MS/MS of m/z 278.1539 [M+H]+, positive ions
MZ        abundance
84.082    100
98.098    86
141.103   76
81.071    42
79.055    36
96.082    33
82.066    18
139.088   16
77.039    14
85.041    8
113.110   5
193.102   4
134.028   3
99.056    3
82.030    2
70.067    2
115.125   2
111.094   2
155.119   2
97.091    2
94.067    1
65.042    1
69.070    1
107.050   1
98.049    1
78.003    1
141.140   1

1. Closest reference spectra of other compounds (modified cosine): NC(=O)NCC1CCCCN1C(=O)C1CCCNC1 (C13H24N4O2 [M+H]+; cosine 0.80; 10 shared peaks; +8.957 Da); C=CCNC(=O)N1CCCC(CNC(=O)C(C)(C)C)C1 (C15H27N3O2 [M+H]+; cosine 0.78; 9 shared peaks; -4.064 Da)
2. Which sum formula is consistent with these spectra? C11H23N3O3S
3. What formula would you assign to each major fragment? 141.103 C7H13N2O+, 98.098 C6H12N+, 84.082 C5H10N+
4. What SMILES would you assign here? C1CCCC(CNS(C)(=O)=O)N1C(=O)NCCC
5. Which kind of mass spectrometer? Bruker timsTOF Pro 2
6. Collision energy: 60 eV
7. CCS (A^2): 160.7
